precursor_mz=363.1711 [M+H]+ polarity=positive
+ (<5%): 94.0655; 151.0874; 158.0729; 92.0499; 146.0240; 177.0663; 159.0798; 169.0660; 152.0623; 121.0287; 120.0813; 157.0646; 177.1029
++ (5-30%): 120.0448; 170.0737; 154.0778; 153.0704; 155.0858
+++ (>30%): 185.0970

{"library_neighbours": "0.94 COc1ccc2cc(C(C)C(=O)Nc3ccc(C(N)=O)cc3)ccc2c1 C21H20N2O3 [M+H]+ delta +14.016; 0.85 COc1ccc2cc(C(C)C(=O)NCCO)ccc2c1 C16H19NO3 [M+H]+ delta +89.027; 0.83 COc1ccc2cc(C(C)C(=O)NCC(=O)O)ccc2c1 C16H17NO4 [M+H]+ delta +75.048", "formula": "C22H22N2O3", "smiles": "c1cc2cc(OC)ccc2cc1C(C)C(=O)Nc1ccc(C(=O)NC)cc1", "instrument": "Bruker timsTOF Pro 2", "collision_energy": "40 eV", "ccs": "202.6"}
